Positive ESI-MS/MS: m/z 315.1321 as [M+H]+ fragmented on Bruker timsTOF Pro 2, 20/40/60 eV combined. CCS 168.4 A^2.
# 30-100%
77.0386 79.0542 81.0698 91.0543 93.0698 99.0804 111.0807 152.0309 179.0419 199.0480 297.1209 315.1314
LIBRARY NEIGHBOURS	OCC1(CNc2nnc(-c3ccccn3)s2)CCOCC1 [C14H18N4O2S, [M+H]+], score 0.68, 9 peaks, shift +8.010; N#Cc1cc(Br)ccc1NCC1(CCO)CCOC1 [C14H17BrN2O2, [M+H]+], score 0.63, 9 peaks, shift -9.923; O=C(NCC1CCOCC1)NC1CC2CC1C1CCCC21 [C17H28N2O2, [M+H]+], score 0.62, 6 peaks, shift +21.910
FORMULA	C15H17F3N2O2
PRECURSOR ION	C15H18F3N2O2+
RDBE	7
SMILES	N#Cc1ccc(C(F)(F)F)c(NCC2(CCO)CCOC2)c1
